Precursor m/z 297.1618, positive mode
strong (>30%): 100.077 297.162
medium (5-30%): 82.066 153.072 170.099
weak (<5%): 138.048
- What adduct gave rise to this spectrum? [M+H]+
- Neutral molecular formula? C15H21FN2O3
- Calculated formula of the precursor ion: C15H22FN2O3+
- Rings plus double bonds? 6
- Predicted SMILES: COc1ccc(CCNC(=O)C2NCCOC2C)cc1F
- Instrument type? Bruker timsTOF Pro 2
- Collision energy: stepped 20/40/60 eV
- Collision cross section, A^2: 161.2
